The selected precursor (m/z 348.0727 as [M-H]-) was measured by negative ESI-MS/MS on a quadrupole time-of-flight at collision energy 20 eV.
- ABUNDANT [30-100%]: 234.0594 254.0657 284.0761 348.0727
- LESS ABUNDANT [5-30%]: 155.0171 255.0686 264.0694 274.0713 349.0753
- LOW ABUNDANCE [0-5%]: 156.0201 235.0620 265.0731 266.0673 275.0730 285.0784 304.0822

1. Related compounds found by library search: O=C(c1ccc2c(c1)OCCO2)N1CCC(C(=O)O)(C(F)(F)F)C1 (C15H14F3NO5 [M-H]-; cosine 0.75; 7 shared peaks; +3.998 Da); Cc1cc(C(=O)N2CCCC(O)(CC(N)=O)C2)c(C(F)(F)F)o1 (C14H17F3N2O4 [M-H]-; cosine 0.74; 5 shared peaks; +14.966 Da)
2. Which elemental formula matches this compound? C14H17F2NO5S
3. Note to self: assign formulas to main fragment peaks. 284.0761 C13H15FNO3S-, 274.0713 C12H14F2NO2S-, 254.0657 C12H13FNO2S-, 234.0594 C12H12NO2S-, 155.0171 C7H7O2S-
4. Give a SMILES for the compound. OC(=O)c1cccc(S(=O)(=O)N2CCC(F)(F)C(CO)C2)c1C
